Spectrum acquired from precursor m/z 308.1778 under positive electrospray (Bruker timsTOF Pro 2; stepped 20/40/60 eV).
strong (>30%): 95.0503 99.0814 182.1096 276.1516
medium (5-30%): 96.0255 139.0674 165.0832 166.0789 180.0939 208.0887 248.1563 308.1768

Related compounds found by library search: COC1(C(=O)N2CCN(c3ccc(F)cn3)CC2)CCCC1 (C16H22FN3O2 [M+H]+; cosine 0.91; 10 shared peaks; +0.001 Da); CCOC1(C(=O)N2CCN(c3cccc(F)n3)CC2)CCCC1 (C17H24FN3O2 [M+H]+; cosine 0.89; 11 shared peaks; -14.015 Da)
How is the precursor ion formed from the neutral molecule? [M+H]+
Neutral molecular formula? C16H22FN3O2
Write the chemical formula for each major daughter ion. 276.1516 C15H19FN3O+; 208.0887 C10H11FN3O+; 182.1096 C9H13FN3+; 139.0674 C7H8FN2+; 99.0814 C6H11O+
Please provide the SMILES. COC1(C(=O)N2CCN(c3cccc(F)n3)CC2)CCCC1
Chemical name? 1-(6-fluoropyridin-2-yl)-4-(1-methoxycyclopentanecarbonyl)piperazine
